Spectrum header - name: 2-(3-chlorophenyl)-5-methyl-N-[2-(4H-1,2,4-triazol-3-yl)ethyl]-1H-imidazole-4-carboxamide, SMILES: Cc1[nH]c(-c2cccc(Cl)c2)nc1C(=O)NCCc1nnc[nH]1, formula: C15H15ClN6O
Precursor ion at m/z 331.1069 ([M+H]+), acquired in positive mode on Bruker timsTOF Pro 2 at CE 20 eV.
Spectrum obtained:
96.056[78] [C4H6N3+]
113.083[697] [C4H9N4+]
193.053[134] [C10H10ClN2+]
218.048[30] [C11H9ClN3+]
219.032[946] [C11H8ClN2O+]
236.059[67] [C11H11ClN3O+]
237.043[57]
271.075[24]
313.097[436] [C15H14ClN6+]
331.107[999] [C15H16ClN6O+]
